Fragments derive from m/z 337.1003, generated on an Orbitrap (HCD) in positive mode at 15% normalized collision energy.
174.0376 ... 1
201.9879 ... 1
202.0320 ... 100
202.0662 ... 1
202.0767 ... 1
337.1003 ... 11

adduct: [M+H]+
neutral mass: 336.0932
candidate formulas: C10H20Cl2F2N4O2 (-0.3 ppm), C19H16N2O2S (-0.7 ppm), C13H19Cl2FN4O (+3.1 ppm), C21H17ClO2 (+3.9 ppm); 45 CHNOPSFCl formulas within 5 ppm
formula: C19H16N2O2S
fragments: 202.0320 C11H8NOS+
groups: amide; ketone; thioether; benzene ring; pyridine
smiles: CC(=O)c1ccc(NC(=O)CSc2nccc3ccccc23)cc1
